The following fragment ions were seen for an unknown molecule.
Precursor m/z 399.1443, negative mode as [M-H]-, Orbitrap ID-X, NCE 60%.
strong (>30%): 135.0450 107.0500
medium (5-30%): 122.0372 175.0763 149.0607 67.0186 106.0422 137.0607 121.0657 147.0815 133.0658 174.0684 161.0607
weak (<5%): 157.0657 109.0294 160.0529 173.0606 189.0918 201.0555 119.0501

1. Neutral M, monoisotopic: 400.1522
2. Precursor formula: C22H23O7-
3. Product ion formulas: 175.0763 C11H11O2-, 149.0607 C9H9O2-, 137.0607 C8H9O2-, 135.0450 C8H7O2-, 122.0372 C7H6O2-, 107.0500 C7H7O-, 106.0422 C7H6O-, 67.0186 C4H3O-
4. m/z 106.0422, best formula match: C7H6O-
5. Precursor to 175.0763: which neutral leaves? C11H12O5
6. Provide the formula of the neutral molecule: C22H24O7
7. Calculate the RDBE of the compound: 11
8. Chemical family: Organoheterocyclic compounds > Azaphilones
9. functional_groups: ester; ketone; phenol; alcohol; methoxy; benzene ring
10. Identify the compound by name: Kasanosin C
11. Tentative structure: CC=CC1=CC2=C(CO1)C(=O)C(C)(OC(=O)c1c(C)cc(O)cc1OC)C(O)C2
